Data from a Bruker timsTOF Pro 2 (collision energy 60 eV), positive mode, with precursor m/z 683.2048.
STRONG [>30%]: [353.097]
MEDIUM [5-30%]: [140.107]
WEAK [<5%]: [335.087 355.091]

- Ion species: [2M+Na]+
- Give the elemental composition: C14H22N2O3S2
- Which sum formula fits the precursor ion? C28H44N4NaO6S4+
- Main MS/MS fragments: 353.097 C14H22N2NaO3S2+, 140.107 C8H14NO+
- What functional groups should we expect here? lactam, sulfonamide, thiophene
- What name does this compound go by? 5-ethyl-N-[2-(2-oxoazepan-1-yl)ethyl]thiophene-2-sulfonamide
- Connectivity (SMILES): CCc1ccc(S(=O)(=O)NCCN2CCCCCC2=O)s1
